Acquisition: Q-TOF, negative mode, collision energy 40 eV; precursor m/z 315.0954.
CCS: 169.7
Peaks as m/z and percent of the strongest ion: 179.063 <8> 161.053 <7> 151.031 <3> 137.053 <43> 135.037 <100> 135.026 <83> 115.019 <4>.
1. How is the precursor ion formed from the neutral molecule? [M-H]-
2. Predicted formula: C17H14F2N2O2
3. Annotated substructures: amide; lactam; benzene ring; aryl fluoride
4. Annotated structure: O=C1CCN(C(=O)Cc2cccc(F)c2)c2ccc(F)cc2N1
5. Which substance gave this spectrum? 8-fluoro-5-[2-(3-fluorophenyl)acetyl]-2,3,4,5-tetrahydro-1H-1,5-benzodiazepin-2-one
